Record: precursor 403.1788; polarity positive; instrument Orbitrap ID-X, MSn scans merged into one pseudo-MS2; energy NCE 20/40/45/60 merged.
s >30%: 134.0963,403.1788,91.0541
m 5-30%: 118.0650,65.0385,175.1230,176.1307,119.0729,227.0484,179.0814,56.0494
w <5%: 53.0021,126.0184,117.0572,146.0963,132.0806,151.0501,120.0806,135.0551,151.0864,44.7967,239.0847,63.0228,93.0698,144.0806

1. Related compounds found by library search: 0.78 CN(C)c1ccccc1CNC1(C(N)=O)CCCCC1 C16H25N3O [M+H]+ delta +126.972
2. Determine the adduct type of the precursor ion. [M+H]+
3. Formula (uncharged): C20H26N4O3S
4. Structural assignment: Cc1ccccc1N1CCN(S(=O)(=O)c2cc3n(c2)CCCN(C)C3=O)CC1
5. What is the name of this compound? 2-METHYL-8-{[4-(2-METHYLPHENYL)PIPERAZIN-1-YL]SULFONYL}-1H,2H,3H,4H,5H-PYRROLO[1,2-A][1,4]DIAZEPIN-1-ONE
